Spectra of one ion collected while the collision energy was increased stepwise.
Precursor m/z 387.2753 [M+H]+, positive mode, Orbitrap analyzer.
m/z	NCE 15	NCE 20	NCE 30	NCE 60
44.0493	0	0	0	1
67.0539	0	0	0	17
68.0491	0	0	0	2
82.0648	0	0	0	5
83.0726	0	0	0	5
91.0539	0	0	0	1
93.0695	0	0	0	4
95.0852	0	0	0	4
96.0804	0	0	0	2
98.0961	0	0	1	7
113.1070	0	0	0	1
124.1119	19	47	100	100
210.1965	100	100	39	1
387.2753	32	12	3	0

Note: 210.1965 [C12H24N3+] is the top peak at low CE, replaced by 124.1119 [C8H14N+] once the energy is high.
{"fragments": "210.1965 C12H24N3+; 124.1119 C8H14N+; 67.0539 C5H7+", "formula": "C22H34N4O2", "smiles": "COc1cccc(CCNC(=O)N2CCN(C3CC4CCC(C3)N4C)CC2)c1"}
